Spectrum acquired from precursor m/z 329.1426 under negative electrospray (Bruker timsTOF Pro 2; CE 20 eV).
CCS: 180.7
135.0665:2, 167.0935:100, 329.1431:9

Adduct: [M-H]-
Neutral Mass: 330.1492
Candidate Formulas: C17H19FN4O2 (+2.0 ppm), C14H23ClF4N2 (+3.9 ppm), C12H20ClFN8 (+4.6 ppm), C12H17F3N8 (-8.9 ppm); 50 CHNOPSFCl formulas within 10 ppm
Formula: C17H19FN4O2
Fragments: 167.0935 C7H11N4O-
Smiles: COC1CC(c2ncn[nH]2)N(C(=O)CC=Cc2ccccc2F)C1
Name: 4-(2-fluorophenyl)-1-[(2S,4R)-4-methoxy-2-(1H-1,2,4-triazol-5-yl)pyrrolidin-1-yl]but-3-en-1-one
